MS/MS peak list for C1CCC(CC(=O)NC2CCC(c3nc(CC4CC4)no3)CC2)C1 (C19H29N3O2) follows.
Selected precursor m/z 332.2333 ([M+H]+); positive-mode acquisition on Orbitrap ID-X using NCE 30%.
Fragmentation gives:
Mass & RelativeIntensity & Ion \\
55.0542 & 6 & C4H7+ \\
81.0698 & 7 & C6H9+ \\
83.0854 & 36 & C6H11+ \\
97.0760 & 26 & C5H9N2+ \\
111.0804 & 7 & C7H11O+ \\
126.0913 & 8 & C7H12NO+ \\
128.1069 & 8 & C7H14NO+ \\
205.1337 & 35 & C12H17N2O+ \\
208.1698 & 2 & C13H22NO+ \\
222.1602 & 100 & C12H20N3O+ \\
332.2334 & 4 & C19H30N3O2+ \\
